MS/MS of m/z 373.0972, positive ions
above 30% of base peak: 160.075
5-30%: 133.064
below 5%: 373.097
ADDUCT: [M+H]+
NEUTRAL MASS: 372.0892
FORMULA: C17H16N4O4S
SMILES: c12cc(S(=O)(=O)Nc3cccc(-n4cnnc4)c3)ccc1OCCCO2
INSTRUMENT: Bruker timsTOF Pro 2
COLLISION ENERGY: 40 eV
CCS: 192.0
